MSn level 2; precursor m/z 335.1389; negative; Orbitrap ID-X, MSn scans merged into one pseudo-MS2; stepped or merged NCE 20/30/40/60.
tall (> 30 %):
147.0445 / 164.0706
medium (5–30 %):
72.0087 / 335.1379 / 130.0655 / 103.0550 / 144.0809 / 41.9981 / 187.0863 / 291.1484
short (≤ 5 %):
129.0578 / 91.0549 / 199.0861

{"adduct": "[M-H]-", "formula": "C20H20N2O3", "class": "Amino acids, peptides, and analogues", "groups": "carboxylic acid; amide; benzene ring; indole", "smiles": "Cc1cc2ccccc2n1CC(=O)NC(Cc1ccccc1)C(=O)O", "name": "EiM08-12773"}
